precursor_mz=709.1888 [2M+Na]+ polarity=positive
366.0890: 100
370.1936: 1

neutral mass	343.0993
formula	C15H11F2N7O
instrument	Bruker timsTOF Pro 2
collision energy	40 eV
ccs	256.5
